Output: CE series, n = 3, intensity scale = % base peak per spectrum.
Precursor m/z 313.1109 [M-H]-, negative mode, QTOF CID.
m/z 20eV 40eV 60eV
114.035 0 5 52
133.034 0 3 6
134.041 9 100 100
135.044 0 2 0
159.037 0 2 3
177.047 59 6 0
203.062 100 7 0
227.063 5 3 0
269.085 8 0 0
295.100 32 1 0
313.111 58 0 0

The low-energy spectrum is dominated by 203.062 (C11H8FN2O-), the high-energy spectrum by 134.041 (C8H5FN-).
1. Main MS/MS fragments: 295.100 C16H12FN4O-; 203.062 C11H8FN2O-; 177.047 C9H6FN2O-; 134.041 C8H5FN-; 114.035 C8H4N-
2. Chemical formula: C16H15FN4O2
3. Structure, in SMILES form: O=C(NC1CC(O)C1n1cccn1)c1cc2c(F)cccc2[nH]1
